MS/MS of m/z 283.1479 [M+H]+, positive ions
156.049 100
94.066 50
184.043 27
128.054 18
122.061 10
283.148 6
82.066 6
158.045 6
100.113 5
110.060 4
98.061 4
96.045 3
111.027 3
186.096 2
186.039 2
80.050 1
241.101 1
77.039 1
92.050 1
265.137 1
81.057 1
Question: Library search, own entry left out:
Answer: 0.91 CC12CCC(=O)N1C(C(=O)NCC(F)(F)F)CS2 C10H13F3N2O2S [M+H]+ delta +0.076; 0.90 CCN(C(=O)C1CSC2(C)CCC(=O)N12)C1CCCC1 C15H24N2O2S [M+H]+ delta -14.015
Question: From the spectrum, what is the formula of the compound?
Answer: C14H22N2O2S
Question: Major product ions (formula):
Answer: 184.043 C8H10NO2S+, 156.049 C7H10NOS+, 94.066 C6H8N+
Question: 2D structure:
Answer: CC(C)N(C(=O)C1CSC2(C)CCC(=O)N12)C1CC1
Question: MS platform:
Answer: Bruker timsTOF Pro 2
Question: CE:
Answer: 20/40/60 eV combined
Question: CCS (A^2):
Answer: 160.8
